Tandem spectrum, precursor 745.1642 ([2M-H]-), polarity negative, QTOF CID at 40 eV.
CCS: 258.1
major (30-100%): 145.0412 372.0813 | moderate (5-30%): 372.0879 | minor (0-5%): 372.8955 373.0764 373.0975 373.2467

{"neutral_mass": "373.0874", "formula": "C18H13F2N3O4", "smiles": "c1cc2c(cc1NC(=O)CCn1ncc(=O)c3ccccc31)OC(F)(F)O2"}
